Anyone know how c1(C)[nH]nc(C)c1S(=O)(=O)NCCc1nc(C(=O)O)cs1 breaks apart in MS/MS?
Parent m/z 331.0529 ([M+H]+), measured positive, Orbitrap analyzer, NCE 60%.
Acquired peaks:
97.076 100 C5H9N2+
159.022 38 C5H7N2O2S+
42.034 38 C2H4N+
54.034 34
143.004 31 C5H5NO2S+
144.012 28 C5H6NO2S+
153.012 22 C6H5N2OS+
156.011 12 C6H6NO2S+
126.001 11 C5H4NOS+
127.032 11 C5H7N2S+
173.038 10 C6H9N2O2S+
98.006 9 C4H4NS+
123.067 7
111.055 7
171.022 6 C6H7N2O2S+
65.039 6
56.050 4
96.998 4 C4H3NS+
74.006 4
234.985 4 C6H7N2O4S2+
